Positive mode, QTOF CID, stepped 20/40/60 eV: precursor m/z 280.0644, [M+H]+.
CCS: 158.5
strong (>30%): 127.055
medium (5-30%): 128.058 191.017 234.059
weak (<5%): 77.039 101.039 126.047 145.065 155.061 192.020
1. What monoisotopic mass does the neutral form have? 279.0565
2. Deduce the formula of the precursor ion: C13H14NO4S+
3. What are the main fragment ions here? 234.059 C12H12NO2S+; 191.017 C10H7O2S+; 127.055 C10H7+
4. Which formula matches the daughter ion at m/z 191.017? C10H7O2S+
5. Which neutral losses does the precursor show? CH2O2 (formic acid (or H2O + CO)) to 234.059
6. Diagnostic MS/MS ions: 77.039 = phenyl
7. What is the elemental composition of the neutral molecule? C13H13NO4S
8. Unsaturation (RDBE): 8
9. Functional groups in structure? carboxylic acid, sulfonamide, benzene ring
10. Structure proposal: CN(CC(=O)O)S(=O)(=O)c1ccc2ccccc2c1
